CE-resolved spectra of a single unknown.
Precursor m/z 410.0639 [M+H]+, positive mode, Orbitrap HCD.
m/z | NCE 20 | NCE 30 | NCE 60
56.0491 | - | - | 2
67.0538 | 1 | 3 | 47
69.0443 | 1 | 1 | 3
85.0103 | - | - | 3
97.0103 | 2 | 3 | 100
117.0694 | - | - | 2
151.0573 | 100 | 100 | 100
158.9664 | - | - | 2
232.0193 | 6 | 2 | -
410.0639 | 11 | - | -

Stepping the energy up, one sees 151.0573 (C9H11S+) lose its lead to 97.0103 (C5H5S+).
1. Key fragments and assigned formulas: 151.0573 C9H11S+, 97.0103 C5H5S+, 67.0538 C5H7+
2. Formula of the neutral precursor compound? C19H20ClNO3S2
3. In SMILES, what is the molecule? C1C(S(=O)(=O)c2ccc(Cl)cc2)CN1C(=O)C1(c2cccs2)CCCC1
